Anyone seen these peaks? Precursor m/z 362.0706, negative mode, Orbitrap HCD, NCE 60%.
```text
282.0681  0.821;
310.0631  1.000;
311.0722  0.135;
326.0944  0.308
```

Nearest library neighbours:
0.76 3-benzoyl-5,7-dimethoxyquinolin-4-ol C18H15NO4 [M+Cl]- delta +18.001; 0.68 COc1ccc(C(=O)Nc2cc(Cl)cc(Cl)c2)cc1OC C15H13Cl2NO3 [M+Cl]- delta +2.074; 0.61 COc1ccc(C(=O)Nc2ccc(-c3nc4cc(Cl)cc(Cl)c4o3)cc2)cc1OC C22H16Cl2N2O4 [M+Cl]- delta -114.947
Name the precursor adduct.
[M+Cl]-
Neutral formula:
C19H18ClNO2
MS2 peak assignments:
326.0944 C19H17ClNO2-, 311.0722 C18H14ClNO2-, 310.0631 C18H13ClNO2-, 282.0681 C17H13ClNO-
Functional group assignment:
ketone, methoxy, aniline nitrogen, benzene ring, aryl chloride
Candidate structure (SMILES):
COc1ccc(C2CC(=O)C=C(Nc3ccc(Cl)cc3)C2)cc1
